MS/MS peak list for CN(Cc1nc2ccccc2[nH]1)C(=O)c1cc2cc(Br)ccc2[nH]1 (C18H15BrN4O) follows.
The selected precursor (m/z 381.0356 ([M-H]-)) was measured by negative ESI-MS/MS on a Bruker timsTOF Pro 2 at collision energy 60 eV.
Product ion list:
| m/z | rel. int. |
|---|---|
| 78.919 | 100 |
| 117.046 | 11 |
| 130.053 | 15 |
| 160.087 | 5 |
| 193.961 | 49 |
| 250.981 | 4 |
